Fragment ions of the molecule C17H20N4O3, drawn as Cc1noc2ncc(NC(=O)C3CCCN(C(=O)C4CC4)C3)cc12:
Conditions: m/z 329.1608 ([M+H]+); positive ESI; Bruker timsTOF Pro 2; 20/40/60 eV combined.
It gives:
tall [30-100%] at m/z 84.0811, 112.0765, 152.1077, 180.1027, 261.1343, 329.1604.
medium [5-30%] at m/z 69.0339, 148.0510, 150.0668, 232.1084, 243.1240.
short [0-5%] at m/z 110.0603, 176.0465.
CCS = 177.8
